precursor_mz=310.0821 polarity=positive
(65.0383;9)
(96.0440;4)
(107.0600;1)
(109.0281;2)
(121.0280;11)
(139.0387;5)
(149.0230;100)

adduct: [M+H]+
candidate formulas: C8H12F5N3O4 (+0.1 ppm), C14H13F2N3OS (+0.3 ppm), C16H11N3O4 (-0.4 ppm), C9H16F4NO4P (-1.6 ppm); 27 CHNOPSFCl formulas within 5 ppm
formula: C16H11N3O4
fragments: 149.0230 C8H5O3+; 121.0280 C7H5O2+; 65.0383 C5H5+
smiles: O=C(Nc1cc(-c2ccccn2)no1)c1ccc2c(c1)OCO2
name: N-[3-(PYRIDIN-2-YL)-1,2-OXAZOL-5-YL]-2H-1,3-BENZODIOXOLE-5-CARBOXAMIDE
instrument: Orbitrap ID-X
collision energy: NCE 60
